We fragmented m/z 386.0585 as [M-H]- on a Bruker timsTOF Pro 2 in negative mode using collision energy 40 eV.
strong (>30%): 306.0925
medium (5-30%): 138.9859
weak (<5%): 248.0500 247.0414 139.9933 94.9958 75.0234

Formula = C15H18ClN3O5S
Smiles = COCCn1nc(C)c(NS(=O)(=O)c2ccc(C(=O)O)c(Cl)c2)c1C
